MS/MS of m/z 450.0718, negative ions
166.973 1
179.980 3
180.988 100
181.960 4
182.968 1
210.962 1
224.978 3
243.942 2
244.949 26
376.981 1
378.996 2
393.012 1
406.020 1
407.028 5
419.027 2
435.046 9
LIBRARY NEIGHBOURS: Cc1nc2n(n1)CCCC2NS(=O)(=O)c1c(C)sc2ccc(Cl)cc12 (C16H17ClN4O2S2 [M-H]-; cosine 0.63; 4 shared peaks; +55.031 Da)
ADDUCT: [M-H]-
FORMULA: C20H22ClN3O3S2
RDBE: 11
CLASS: Organoheterocyclic compounds > Diazinanes > Piperazines
SMILES: COc1ccc(NS(=O)(=O)c2sc3ccc(Cl)cc3c2C)cc1N1CCNCC1
INSTRUMENT: Orbitrap ID-X
COLLISION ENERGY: NCE 45%
